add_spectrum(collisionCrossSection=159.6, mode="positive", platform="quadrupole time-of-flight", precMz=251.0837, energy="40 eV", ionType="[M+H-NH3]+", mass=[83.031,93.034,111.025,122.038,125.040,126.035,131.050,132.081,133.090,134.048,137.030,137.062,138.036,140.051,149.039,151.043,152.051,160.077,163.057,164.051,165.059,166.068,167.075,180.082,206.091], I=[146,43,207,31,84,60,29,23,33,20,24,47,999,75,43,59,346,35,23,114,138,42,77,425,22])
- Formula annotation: C12H14FN3O3
- Assigned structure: CC1CN(CC(=O)NC(N)=O)c2cccc(F)c2O1
